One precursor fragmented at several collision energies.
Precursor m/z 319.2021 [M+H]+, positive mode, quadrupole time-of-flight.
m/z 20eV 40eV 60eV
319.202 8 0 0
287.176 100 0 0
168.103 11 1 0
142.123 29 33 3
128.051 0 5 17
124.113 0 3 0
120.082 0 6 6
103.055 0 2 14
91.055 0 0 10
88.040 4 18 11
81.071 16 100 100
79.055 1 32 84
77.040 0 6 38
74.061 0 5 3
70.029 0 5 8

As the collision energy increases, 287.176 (C17H23N2O2+) gives way to 81.071 (C6H9+) as the dominant ion.
Q: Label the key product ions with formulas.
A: 287.176 C17H23N2O2+, 168.103 C9H14NO2+, 142.123 C8H16NO+, 128.051 C9H6N+, 103.055 C8H7+, 91.055 C7H7+, 88.040 C3H6NO2+, 81.071 C6H9+
Q: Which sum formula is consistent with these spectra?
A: C18H26N2O3
Q: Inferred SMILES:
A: c1ccccc1C(CNC(=O)N1CCOCC2(CCC2)C1)OC
